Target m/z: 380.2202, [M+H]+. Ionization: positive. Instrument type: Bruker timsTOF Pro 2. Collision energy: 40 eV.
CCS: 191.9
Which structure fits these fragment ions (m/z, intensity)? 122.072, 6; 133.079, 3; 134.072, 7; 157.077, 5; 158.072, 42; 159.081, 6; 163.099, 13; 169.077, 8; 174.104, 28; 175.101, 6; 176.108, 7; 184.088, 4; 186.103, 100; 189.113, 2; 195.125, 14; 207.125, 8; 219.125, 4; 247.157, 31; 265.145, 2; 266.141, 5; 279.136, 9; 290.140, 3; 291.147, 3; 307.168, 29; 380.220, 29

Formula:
C20H25N7O
Structure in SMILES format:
Cc1c(C)nc(C(=O)N(C)C)nc1N1CCC(Nc2nc(C)ccc2C#N)C1
